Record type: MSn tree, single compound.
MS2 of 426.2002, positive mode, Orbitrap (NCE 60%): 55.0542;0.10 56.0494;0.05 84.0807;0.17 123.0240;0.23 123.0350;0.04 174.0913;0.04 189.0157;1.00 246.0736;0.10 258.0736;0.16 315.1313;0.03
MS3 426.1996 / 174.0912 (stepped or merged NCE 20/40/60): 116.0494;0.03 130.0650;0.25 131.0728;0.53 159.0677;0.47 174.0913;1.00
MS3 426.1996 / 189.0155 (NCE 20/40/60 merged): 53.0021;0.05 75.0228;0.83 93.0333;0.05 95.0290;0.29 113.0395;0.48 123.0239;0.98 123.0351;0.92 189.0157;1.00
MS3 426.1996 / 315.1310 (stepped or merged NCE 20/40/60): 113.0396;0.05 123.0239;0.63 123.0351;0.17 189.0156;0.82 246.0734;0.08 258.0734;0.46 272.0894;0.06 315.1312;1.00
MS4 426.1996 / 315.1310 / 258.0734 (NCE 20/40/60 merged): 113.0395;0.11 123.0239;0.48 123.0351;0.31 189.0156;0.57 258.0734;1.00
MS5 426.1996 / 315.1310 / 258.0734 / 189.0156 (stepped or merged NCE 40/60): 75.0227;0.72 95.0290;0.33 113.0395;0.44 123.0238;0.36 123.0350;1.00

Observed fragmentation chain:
C21H27F3N3O3+, minus C10H15F3N2O2 gives C11H12NO+
C21H27F3N3O3+, minus C13H23N3O gives C8H4F3O2+
C21H27F3N3O3+, minus C6H9NO gives C15H18F3N2O2+, minus C3H7N gives C12H11F3NO2+, minus C4H7N gives C8H4F3O2+
1. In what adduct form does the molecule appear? [M+H]+
2. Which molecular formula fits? C21H26F3N3O3
3. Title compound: 1-(CYCLOPROPYLMETHYL)-3-{4-[2-(TRIFLUOROMETHOXY)BENZOYL]-1,4-DIAZEPAN-1-YL}PYRROLIDIN-2-ONE
4. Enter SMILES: O=C(c1ccccc1OC(F)(F)F)N1CCCN(C2CCN(CC3CC3)C2=O)CC1
